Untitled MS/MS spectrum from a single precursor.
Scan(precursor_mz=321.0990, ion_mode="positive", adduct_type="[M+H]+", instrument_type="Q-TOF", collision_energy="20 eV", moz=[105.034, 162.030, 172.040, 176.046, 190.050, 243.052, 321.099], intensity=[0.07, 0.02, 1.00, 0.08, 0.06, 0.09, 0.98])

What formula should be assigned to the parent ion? C17H13N4O3+. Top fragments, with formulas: 243.052 C11H7N4O3+, 176.046 C8H6N3O2+. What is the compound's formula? C17H12N4O3. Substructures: methoxy; benzene ring; pyridine. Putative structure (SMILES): COc1ncccc1-c1noc(-c2cc(-c3ccccc3)on2)n1.
